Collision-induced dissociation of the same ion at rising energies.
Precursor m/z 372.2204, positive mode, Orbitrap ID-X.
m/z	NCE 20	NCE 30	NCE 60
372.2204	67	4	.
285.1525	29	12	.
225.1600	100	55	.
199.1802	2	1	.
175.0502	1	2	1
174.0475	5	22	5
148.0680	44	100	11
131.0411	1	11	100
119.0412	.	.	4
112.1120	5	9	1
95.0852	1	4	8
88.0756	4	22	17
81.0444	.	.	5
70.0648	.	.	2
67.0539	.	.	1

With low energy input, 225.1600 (C12H21N2O2+) is the prominent product ion; with high energy input, 131.0411 (C5H5F2N2+) is.
1. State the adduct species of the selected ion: [M+H]+
2. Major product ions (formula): 285.1525 C13H19F2N4O+; 225.1600 C12H21N2O2+; 174.0475 C6H6F2N3O+; 148.0680 C5H8F2N3+; 131.0411 C5H5F2N2+; 88.0756 C4H10NO+
3. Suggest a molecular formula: C17H27F2N5O2
4. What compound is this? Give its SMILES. O=C(NCc1nccn1C(F)F)NCC1(N2CCOCC2)CCCCC1
5. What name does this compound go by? 3-{[1-(difluoromethyl)-1H-imidazol-2-yl]methyl}-1-{[1-(morpholin-4-yl)cyclohexyl]methyl}urea
